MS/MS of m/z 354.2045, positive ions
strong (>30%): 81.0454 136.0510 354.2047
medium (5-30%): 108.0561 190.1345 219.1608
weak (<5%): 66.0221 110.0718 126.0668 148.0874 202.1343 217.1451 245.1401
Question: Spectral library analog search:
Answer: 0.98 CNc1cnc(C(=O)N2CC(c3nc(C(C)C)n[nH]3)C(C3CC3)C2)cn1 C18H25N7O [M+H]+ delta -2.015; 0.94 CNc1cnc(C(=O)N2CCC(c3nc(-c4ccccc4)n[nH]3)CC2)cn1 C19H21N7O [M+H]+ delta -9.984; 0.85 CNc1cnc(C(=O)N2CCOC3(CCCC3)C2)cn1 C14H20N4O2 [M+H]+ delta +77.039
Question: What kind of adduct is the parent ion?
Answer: [M+H]+
Question: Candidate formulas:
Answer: C18H23N7O (+2.3 ppm), C17H28ClN5O (-2.9 ppm), C22H27NO3 (-5.3 ppm); 35 CHNOPSFCl formulas within 10 ppm
Question: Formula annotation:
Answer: C18H23N7O
Question: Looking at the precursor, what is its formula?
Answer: C18H24N7O+
Question: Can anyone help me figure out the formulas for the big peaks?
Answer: 219.1608 C12H19N4+; 190.1345 C11H16N3+; 136.0510 C6H6N3O+; 108.0561 C5H6N3+; 81.0454 C4H5N2+
Question: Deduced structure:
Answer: CNc1cnc(C(=O)N2CC(c3nc(C4CC4)n[nH]3)C(C3CC3)C2)cn1
Question: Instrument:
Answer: Bruker timsTOF Pro 2
Question: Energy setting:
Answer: stepped 20/40/60 eV
Question: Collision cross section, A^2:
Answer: 190.2
